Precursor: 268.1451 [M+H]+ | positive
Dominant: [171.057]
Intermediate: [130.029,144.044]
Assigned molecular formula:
C16H17N3O
Proposed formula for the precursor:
C16H18N3O+
Annotated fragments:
171.057 C10H7N2O+
Ring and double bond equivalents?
10
functional_groups:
amide; benzene ring; pyrrolidine; pyrazole
Annotated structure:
O=C(c1ccccc1-n1cccn1)N1C2CCC1CC2
So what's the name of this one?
7-[2-(1H-pyrazol-1-yl)benzoyl]-7-azabicyclo[2.2.1]heptane
MS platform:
Bruker timsTOF Pro 2
CE:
40 eV
Collision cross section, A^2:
147.4
